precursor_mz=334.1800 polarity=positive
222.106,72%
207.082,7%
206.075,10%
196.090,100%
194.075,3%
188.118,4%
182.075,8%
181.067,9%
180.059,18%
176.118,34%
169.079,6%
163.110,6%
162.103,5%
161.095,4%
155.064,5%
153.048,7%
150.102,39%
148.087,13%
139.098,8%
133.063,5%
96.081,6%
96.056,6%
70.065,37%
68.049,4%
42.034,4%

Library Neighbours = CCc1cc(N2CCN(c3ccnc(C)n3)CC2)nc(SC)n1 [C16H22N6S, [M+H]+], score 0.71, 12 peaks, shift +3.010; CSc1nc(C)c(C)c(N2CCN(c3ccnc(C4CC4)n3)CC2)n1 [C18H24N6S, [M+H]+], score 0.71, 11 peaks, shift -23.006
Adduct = [M+H]+
Neutral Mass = 333.1736
Formula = C15H23N7S
Fragments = 222.106 C11H16N3S+, 196.090 C9H14N3S+, 150.102 C8H12N3+
Smiles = CCc1cc(N2CCN(CCn3nccn3)CC2)nc(SC)n1
Instrument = Orbitrap ID-X
Collision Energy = NCE 60
